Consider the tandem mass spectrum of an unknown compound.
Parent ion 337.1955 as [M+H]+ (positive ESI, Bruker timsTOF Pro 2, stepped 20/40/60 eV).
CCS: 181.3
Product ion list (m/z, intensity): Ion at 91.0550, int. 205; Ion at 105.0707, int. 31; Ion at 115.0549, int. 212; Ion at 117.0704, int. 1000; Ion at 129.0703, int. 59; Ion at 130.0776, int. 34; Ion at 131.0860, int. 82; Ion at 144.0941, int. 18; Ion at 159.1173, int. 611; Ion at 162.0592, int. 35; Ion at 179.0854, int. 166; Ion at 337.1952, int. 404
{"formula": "C18H28N2O2S", "smiles": "CC1(C)C(NCC2CCN(S(C)(=O)=O)C2)CC1c1ccccc1"}
